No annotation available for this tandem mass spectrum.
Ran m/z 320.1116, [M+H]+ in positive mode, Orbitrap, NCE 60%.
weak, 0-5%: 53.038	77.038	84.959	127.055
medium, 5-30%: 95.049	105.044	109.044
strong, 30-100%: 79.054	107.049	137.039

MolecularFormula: C17H18FNO2S. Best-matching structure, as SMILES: c1coc(C2CCN(C(=O)c3ccc(C)c(F)c3)CCS2)c1.
